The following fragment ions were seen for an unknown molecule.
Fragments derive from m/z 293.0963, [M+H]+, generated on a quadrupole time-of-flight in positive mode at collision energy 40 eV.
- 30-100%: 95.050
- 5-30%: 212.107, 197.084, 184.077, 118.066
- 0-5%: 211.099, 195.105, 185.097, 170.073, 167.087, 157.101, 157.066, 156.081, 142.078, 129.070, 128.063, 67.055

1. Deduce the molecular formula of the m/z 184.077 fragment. C12H10NO+
2. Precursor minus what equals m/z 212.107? H3NO2S
3. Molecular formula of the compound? C14H16N2O3S
4. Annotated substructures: amide; sulfonamide; benzene ring
5. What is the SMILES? NS(=O)(=O)c1ccc2c(c1)N(C(=O)C1=CCCC1)CC2
